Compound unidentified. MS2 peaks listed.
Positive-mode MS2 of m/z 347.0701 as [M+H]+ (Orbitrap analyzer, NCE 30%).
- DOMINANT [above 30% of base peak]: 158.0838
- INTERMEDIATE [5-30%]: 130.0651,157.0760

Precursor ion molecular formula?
C16H15N2O5S+
Give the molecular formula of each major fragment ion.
158.0838 C10H10N2+; 157.0760 C10H9N2+; 130.0651 C9H8N+
Deduce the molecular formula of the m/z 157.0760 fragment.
C10H9N2+
From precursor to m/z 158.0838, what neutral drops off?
C6H5O5S
What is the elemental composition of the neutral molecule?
C16H14N2O5S
Candidate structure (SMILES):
o1c(C(=O)O)cc(S(=O)(=O)N(C)c2cccc3cccnc23)c1C
